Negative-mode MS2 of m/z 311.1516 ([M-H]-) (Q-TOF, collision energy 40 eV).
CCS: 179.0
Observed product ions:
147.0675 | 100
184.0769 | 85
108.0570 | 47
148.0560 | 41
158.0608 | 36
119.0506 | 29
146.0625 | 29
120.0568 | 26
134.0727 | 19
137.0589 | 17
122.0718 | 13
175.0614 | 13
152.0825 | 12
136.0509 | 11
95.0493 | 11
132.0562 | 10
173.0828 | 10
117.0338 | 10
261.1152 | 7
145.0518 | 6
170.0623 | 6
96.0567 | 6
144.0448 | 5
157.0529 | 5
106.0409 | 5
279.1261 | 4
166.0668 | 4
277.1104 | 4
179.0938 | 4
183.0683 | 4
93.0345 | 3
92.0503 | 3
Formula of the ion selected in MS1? C17H19N4O2-. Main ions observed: 184.0769 C12H10NO-; 147.0675 C7H7N4-; 108.0570 C5H6N3-. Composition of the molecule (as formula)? C17H20N4O2. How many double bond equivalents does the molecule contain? 10. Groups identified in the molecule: methoxy, tertiary amine, benzene ring, pyrrolidine, furan. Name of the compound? 5-[(2S,4R)-1-[(1-benzofuran-3-yl)methyl]-4-methoxypyrrolidin-2-yl]-3-methyl-1H-1,2,4-triazole. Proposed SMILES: COC1CC(c2nc(C)n[nH]2)N(Cc2coc3ccccc23)C1.
